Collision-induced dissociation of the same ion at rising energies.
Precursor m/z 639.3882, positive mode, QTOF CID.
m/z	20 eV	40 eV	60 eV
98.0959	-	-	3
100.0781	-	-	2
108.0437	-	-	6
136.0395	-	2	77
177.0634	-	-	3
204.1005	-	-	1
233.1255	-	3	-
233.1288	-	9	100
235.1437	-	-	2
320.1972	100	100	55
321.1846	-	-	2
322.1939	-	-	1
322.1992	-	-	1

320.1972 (C17H26N3O3+) dominates at low energy and 233.1288 (C13H17N2O2+) at high energy.
adduct	[2M+H]+
formula	C17H25N3O3
smiles	Cn1ccc(C(=O)N2CCC(CN3CCOCC3)CC2)cc1=O
